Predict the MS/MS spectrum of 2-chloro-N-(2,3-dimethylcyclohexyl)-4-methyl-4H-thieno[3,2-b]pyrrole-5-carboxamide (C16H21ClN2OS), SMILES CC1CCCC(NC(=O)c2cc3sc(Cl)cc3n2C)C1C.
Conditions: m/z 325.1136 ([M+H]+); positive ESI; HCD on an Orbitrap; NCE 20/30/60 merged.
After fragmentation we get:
(41.0385, 4),(55.0541, 15),(69.0697, 87),(79.0540, 4),(105.0697, 23),(111.1166, 35),
(123.0803, 10),(128.9560, 7),(130.9716, 8),(133.0647, 81),(133.0760, 14),(137.0293, 59),
(169.9827, 12),(171.9982, 100),(175.1229, 51),(176.1070, 17),(197.9776, 52),(215.0042, 26),
(325.1118, 90)
